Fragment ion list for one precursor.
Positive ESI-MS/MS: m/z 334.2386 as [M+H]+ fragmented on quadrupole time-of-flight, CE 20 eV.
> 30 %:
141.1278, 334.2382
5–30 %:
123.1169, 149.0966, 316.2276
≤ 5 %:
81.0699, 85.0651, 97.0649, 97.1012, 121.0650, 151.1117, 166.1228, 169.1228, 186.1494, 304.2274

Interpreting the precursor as [M+H]+ gives M = 334.2386 - 1.0073, i.e. 333.2313 Da.
We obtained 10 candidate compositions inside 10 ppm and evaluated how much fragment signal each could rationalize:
C17H32FNO4 -0.6 ppm, 88%
C13H31N7OS +0.7 ppm, 93%
C20H31NO3 +2.8 ppm, 100%
C14H32N5O2P +5.9 ppm, 94%
C13H28FN7O2 +7.4 ppm, 90%
Preferred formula C20H31NO3 -- +2.8 ppm, RDBE 6, strongest fragment support.
Fragment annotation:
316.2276 C20H30NO2+, loss of water (H2O)
166.1228 C10H16NO+, loss of C10H16O2
149.0966 C10H13O+, loss of C10H19NO2
141.1278 C9H17O+, loss of C11H15NO2
123.1169 C9H15+, loss of C11H17NO3
97.1012 C7H13+, loss of C13H19NO3
81.0699 C6H9+, loss of C14H23NO3
Formula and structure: C20H31NO3; COc1cccc(CC(C)NC(=O)C(C)(C)CC2CCOCC2)c1
